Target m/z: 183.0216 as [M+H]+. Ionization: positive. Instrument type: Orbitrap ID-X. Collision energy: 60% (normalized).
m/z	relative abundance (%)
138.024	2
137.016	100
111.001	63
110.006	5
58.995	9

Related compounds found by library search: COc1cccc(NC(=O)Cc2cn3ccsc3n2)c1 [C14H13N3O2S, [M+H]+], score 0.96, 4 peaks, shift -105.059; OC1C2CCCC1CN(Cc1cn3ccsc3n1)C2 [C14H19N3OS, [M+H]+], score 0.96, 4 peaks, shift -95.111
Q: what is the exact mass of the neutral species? 182.0150
Formula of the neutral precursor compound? C7H6N2O2S
Any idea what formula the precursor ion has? C7H7N2O2S+
Elucidated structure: C(C(=O)[O-])c1c[n+]2ccsc2[nH]1
